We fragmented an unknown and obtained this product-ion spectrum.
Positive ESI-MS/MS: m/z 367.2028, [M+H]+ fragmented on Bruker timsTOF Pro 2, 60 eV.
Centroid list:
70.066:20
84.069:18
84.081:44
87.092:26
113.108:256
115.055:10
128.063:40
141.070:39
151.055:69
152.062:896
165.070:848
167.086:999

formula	C22H26N2O3
smiles	CC(CC(=O)O)N1CCN(C(=O)C(c2ccccc2)c2ccccc2)CC1
